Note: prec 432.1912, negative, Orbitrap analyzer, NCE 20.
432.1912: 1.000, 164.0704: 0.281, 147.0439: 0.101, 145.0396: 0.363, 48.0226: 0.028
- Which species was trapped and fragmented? [M-H]-
- So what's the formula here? C25H27N3O4
- What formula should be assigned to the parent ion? C25H26N3O4-
- Annotate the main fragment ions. 164.0704 C9H10NO2-, 145.0396 C8H5N2O-
- Please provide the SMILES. O=C(NC(Cc1ccccc1)C(=O)O)C1CCC(Cn2cnc3ccccc3c2=O)CC1
